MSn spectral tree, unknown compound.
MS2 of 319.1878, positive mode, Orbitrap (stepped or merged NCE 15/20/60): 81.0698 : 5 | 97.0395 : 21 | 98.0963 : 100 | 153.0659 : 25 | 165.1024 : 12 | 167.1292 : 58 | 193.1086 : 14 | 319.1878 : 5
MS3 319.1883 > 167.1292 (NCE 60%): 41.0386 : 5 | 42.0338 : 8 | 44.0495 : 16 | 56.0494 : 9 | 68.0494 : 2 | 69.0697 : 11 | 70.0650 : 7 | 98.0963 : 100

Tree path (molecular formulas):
C15H23N6O2+ -(C7H8N2O2)-> C8H15N4+
{"adduct": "[M+H]+", "formula": "C15H22N6O2", "smiles": "CC(C)c1cc(NC(=O)N2CCC(Cn3ccnn3)CC2)no1"}
